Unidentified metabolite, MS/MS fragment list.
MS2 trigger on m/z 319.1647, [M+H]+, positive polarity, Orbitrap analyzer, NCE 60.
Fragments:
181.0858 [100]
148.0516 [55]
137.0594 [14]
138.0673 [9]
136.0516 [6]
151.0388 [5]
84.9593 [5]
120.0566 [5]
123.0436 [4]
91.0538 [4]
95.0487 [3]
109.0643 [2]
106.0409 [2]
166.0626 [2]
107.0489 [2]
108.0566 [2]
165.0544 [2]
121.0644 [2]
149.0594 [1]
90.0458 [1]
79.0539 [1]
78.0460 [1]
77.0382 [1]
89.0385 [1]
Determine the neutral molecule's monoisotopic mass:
318.1580
What's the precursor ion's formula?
C17H23N2O4+
Peak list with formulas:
181.0858 C10H13O3+; 148.0516 C9H8O2+; 138.0673 C8H10O2+; 137.0594 C8H9O2+; 136.0516 C8H8O2+
Which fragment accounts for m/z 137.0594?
C8H9O2+
Loss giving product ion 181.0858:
C7H10N2O
Motif-indicating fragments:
91.0538 = benzyl/tropylium
Elemental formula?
C17H22N2O4
How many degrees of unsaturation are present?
8
Which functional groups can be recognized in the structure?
methoxy, secondary amine, benzene ring, pyridine
Any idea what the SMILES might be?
COc1cc(CNCCOc2ccccn2)cc(OC)c1OC
